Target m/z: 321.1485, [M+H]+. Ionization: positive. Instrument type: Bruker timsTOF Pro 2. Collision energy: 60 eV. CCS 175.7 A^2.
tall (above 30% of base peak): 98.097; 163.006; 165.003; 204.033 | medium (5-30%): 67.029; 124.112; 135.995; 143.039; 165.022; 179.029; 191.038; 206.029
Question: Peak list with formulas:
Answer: 204.033 C10H7ClN3+, 191.038 C10H8ClN2+, 163.006 C8H4ClN2+, 124.112 C8H14N+, 98.097 C6H12N+
Question: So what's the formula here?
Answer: C16H21ClN4O
Question: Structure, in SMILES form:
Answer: c1(NC(CO)CN2CCCCC2)cnc2cc(Cl)ccc2n1
